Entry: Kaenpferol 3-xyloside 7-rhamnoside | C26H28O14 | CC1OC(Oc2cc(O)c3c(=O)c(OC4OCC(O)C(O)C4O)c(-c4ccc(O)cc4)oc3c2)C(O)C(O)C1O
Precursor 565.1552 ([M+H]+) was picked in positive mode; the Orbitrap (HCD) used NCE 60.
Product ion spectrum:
73.028 88 C3H5O2+
287.055 999 C15H11O6+
